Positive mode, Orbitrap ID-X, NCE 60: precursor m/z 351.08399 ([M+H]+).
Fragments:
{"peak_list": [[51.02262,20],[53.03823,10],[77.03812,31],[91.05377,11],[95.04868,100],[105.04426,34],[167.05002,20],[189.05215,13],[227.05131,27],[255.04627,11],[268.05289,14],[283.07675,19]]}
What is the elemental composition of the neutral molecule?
C18H13F3O4
Give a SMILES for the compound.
COc1cc(C)c2c(=O)c(Oc3ccccc3)c(C(F)(F)F)oc2c1
